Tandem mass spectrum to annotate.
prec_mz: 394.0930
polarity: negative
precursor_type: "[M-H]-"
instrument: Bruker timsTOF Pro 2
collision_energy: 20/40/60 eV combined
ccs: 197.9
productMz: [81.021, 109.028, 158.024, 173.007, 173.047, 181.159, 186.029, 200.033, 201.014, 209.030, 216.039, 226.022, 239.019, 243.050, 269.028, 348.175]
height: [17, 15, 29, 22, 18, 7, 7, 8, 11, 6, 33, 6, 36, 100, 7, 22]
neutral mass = 395.1005
fragments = 243.050 C9H6F3N4O-, 173.047 C8H5N4O-
formula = C17H13F4N5O2
smiles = COc1ccc(-n2ncc(C(=O)Nc3cc(C)cc(F)c3)c2C(F)(F)F)nn1
